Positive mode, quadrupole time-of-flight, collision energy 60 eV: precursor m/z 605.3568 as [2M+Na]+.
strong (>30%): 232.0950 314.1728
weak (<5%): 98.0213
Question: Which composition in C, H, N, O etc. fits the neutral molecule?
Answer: C17H25NO3
Question: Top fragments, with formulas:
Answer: 314.1728 C17H25NNaO3+, 232.0950 C11H15NNaO3+, 98.0213 C2H5NNaO2+
Question: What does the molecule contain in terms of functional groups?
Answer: ester; amide
Question: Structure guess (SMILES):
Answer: O=C(CNC(=O)C1C2C3CCC(C3)C12)OC1CCCCC1
